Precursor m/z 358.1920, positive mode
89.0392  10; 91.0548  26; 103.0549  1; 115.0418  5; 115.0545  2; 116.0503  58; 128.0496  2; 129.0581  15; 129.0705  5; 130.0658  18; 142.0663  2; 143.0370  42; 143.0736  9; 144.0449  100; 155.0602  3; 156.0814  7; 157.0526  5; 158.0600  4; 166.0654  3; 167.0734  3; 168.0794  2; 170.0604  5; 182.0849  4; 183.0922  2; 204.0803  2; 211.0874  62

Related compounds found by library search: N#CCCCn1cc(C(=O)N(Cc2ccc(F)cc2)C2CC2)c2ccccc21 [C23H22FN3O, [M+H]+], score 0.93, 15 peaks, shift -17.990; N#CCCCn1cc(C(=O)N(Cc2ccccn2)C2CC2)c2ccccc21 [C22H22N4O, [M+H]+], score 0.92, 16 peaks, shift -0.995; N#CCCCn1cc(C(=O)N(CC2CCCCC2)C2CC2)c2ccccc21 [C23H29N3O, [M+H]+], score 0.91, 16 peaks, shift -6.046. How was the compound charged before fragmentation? [M+H]+. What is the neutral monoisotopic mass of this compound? 357.1841. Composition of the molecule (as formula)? C23H23N3O. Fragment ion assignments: 211.0874 C13H11N2O+, 144.0449 C9H6NO+, 143.0370 C9H5NO+, 130.0658 C9H8N+, 129.0581 C9H7N+, 116.0503 C8H6N+, 91.0548 C7H7+, 89.0392 C7H5+. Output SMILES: N#CCCCn1cc(C(=O)N(Cc2ccccc2)C2CC2)c2ccccc21. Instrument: Bruker timsTOF Pro 2. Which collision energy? 60 eV. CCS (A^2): 184.1.
